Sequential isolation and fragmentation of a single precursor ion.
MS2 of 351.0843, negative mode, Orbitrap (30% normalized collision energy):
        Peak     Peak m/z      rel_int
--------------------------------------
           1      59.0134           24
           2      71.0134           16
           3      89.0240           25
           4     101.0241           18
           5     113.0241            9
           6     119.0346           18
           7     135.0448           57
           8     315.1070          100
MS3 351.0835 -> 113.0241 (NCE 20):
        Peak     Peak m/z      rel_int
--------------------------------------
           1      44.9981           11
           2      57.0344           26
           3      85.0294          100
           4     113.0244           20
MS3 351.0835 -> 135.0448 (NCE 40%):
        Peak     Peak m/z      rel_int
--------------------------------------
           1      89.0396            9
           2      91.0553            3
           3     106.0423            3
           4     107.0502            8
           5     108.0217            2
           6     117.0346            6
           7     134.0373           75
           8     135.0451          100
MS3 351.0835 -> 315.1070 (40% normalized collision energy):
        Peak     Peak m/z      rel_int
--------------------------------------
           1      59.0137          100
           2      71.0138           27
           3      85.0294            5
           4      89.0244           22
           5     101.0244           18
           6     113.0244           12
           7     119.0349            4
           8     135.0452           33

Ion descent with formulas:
C14H20ClO8- -(C9H15ClO5)-> C5H5O3-
C14H20ClO8- -(C6H13ClO6)-> C8H7O2-
C14H20ClO8- -(ClH)-> C14H19O8-
ADDUCT	[M+Cl]-
FORMULA	C14H20O8
NAME	dopaol beta-D-glucoside
SMILES	OCC1OC(OCCc2ccc(O)c(O)c2)C(O)C(O)C1O
REPORTED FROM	Sargentodoxa cuneata, Marchantia polymorpha, Aconitum napellus and 4 more
